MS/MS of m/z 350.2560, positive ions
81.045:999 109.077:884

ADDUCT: [M+H]+
FORMULA: C18H31N5O2
PRECURSOR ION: C18H32N5O2+
FRAGMENTS: 109.077 C6H9N2+, 81.045 C4H5N2+
GROUPS: methoxy; tertiary amine; urea; pyrazole
SMILES: CCn1cc(CN2CCCN(C(=O)NC3CCCC3OC)CC2)cn1
INSTRUMENT: Bruker timsTOF Pro 2
COLLISION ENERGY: 60 eV
CCS: 185.8
